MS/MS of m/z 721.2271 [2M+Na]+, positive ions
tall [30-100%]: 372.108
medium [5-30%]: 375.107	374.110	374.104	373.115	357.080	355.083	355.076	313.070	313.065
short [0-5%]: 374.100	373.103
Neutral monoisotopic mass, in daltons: 349.1193. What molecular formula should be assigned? C17H20ClN3O3. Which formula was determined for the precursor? C34H40Cl2N6NaO6+. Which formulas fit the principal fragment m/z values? 372.108 C17H20ClN3NaO3+. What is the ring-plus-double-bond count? 9. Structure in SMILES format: NC(=O)CC1(O)CCCN(Cc2cc(-c3ccc(Cl)cc3)no2)C1. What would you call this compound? 2-(1-{[3-(4-chlorophenyl)-1,2-oxazol-5-yl]methyl}-3-hydroxypiperidin-3-yl)acetamide. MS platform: Bruker timsTOF Pro 2. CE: 60 eV. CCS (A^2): 258.7.
